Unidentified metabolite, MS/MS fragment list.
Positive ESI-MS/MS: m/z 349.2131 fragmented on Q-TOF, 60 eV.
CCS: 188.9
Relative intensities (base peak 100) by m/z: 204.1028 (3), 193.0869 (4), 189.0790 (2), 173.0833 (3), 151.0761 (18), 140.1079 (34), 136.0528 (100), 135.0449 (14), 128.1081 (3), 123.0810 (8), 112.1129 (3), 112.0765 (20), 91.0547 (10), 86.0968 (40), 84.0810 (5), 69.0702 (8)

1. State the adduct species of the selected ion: [M+H]+
2. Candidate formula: C19H28N2O4
3. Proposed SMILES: COc1cc(C)ccc1OCCC(=O)NCCC(=O)N1CCCCC1
